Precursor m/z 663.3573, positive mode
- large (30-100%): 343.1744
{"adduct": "[2M+Na]+", "neutral_mass": "320.1848", "formula": "C16H24N4O3", "precursor_ion": "C32H48N8NaO6+", "fragments": "343.1744 C16H24N4NaO3+", "instrument": "Bruker timsTOF Pro 2", "collision_energy": "20/40/60 eV combined", "ccs": "258.5"}
